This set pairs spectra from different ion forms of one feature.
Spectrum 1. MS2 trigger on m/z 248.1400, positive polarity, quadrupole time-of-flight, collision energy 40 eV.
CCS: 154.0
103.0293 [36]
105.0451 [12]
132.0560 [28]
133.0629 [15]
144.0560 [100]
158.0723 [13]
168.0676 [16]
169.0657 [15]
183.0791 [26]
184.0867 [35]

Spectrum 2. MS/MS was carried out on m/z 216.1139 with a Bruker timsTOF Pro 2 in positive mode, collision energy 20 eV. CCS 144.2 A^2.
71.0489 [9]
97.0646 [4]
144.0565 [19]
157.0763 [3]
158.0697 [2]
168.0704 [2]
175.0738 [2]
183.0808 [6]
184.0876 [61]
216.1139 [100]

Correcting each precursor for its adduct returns 247.1327 from 248.1400 as [M+H]+; 247.1328 from 216.1139 as [M+H-CH3OH]+.
Formula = C13H17N3O2
Fragments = from the [M+H]+ precursor, 184.0867 C11H10N3+, 168.0676 C11H8N2+, 144.0560 C8H6N3+, 132.0560 C7H6N3+, 103.0293 C6H3N2+
Smiles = COC1CC(COC)N(c2ncccc2C#N)C1
